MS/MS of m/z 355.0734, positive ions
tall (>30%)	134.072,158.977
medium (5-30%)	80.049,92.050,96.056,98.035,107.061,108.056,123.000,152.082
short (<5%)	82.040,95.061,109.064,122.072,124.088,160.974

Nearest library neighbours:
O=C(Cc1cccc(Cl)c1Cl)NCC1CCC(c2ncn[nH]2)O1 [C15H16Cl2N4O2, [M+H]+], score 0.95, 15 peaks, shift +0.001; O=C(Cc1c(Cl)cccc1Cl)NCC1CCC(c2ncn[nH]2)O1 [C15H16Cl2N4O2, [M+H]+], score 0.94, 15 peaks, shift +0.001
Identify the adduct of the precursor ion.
[M+H]+
Calculate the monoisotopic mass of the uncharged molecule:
354.0650
What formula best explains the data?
C15H16Cl2N4O2
What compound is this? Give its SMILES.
O=C(Cc1cc(Cl)ccc1Cl)NCC1CCC(c2ncn[nH]2)O1
Which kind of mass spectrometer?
Bruker timsTOF Pro 2
Which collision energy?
60 eV
Collision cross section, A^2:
177.8
